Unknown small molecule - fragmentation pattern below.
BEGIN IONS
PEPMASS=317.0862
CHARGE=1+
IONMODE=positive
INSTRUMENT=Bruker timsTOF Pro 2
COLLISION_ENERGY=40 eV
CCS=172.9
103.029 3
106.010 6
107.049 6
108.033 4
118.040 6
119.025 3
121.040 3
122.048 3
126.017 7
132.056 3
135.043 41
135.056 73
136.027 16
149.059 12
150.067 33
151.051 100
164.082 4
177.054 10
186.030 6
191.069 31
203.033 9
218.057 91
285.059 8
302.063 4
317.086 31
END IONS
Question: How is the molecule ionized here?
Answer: [M+H]+
Question: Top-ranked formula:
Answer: C12H11F3N4O3
Question: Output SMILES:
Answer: C(NC(=O)Cc1nc(-c2ccc(OC)nc2)no1)C(F)(F)F
